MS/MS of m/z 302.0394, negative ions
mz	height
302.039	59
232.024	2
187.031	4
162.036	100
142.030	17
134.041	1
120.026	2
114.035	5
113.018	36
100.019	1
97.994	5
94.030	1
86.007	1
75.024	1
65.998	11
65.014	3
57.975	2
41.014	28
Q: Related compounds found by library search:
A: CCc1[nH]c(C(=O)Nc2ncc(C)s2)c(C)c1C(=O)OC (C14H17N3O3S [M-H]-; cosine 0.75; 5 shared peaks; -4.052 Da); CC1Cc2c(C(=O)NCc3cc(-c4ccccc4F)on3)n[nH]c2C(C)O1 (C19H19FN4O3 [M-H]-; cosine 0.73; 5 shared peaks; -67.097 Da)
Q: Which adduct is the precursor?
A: [M-H]-
Q: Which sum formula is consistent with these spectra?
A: C14H10FN3O2S
Q: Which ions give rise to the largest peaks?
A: 187.031 C10H4FN2O-, 162.036 C9H5FNO-, 142.030 C9H4NO-, 114.035 C8H4N-, 113.018 C4H5N2S-, 97.994 C3H2N2S-
Q: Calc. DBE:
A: 11
Q: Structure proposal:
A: Cc1cnc(NC(=O)c2c[nH]c3c(F)cccc3c2=O)s1
Q: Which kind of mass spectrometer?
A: Orbitrap ID-X, MSn scans merged into one pseudo-MS2
Q: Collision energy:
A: stepped or merged NCE 20/40/45/60
